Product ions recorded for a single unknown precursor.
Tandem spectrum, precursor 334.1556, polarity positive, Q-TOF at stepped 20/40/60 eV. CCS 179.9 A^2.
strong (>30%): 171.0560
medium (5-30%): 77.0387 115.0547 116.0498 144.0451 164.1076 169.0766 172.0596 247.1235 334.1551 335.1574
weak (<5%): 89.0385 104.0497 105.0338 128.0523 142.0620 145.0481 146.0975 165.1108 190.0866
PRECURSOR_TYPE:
[M+H]+
Formula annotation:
C20H19N3O2
2D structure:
O=C(c1c[nH]nc1-c1ccccc1)N1CCOC(c2ccccc2)C1
